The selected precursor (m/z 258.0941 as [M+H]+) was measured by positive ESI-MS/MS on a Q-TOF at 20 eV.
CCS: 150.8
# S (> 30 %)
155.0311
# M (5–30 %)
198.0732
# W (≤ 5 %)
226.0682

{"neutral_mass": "257.0863", "formula": "C12H13F2NO3", "rdbe": "6", "groups": "ester, amide, methoxy, benzene ring, aryl fluoride", "smiles": "COC(=O)C(C)NC(=O)c1cc(C)c(F)cc1F"}
